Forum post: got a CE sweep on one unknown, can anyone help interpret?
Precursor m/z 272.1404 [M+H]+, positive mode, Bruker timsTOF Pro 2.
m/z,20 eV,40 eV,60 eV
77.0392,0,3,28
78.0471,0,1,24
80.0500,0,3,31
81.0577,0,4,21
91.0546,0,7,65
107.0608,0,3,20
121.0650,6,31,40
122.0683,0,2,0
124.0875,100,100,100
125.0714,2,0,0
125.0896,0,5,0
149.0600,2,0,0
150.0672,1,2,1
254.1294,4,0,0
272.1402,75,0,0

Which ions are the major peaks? 124.0875 C6H10N3+, 121.0650 C8H9O+, 107.0608 C6H7N2+, 91.0546 C7H7+, 78.0471 C6H6+, 77.0392 C6H5+
Proposed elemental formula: C15H17N3O2
2D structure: COc1cccc(CC(=O)Nc2cc(C)c(C)nn2)c1
